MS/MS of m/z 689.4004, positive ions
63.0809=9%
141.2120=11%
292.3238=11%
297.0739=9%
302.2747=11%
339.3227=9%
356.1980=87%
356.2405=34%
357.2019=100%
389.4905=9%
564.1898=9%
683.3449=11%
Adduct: [2M+Na]+
Formula: C18H27N3O3
Precursor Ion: C36H54N6NaO6+
Rdbe: 7
Instrument: Bruker timsTOF Pro 2
Collision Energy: 20 eV
Ccs: 266.6
